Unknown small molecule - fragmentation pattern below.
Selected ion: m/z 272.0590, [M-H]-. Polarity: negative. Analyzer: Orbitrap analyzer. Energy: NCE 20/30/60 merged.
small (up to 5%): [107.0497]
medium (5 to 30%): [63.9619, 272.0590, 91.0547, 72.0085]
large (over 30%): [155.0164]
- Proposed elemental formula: C11H15NO5S
- Proposed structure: C(C)(O)C(NS(=O)(=O)c1ccc(C)cc1)C(=O)O
